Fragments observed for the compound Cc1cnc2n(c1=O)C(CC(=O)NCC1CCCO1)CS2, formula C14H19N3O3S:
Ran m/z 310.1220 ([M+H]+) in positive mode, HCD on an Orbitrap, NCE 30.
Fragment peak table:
84.044 14
85.065 8
122.060 2
168.102 87
181.043 21
209.038 100
